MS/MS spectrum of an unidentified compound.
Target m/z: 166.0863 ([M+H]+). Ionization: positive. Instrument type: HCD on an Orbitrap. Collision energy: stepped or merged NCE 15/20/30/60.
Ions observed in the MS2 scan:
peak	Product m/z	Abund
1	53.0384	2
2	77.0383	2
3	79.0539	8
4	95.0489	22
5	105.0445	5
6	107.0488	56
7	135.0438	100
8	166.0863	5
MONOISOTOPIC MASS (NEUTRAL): 165.0790
Precursor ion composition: C9H12NO2+
What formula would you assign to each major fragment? 135.0438 C8H7O2+; 107.0488 C7H7O+; 95.0489 C6H7O+
Can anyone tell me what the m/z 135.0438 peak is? C8H7O2+
Losses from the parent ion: CH5N (methylamine) to 135.0438
What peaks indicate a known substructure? 77.0383 = phenyl
Suggest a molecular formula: C9H11NO2
Index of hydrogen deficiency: 5
Contained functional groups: carboxylic acid, secondary amine, benzene ring
Inferred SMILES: CNCc1ccc(C(=O)O)cc1
